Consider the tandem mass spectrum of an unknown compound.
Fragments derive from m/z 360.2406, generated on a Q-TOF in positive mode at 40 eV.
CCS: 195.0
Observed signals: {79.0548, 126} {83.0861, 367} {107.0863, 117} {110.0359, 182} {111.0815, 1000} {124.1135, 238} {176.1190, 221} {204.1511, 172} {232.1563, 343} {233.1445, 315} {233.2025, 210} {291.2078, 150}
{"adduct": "[M+H]+", "precursor_ion": "C19H30N5O2+", "formula": "C19H29N5O2", "rdbe": "8", "groups": "amide; pyrrolidine", "smiles": "CC(C)C1(C(=O)NCC2CC3(CCC3)CN2C(=O)c2cn(C)nn2)CC1"}
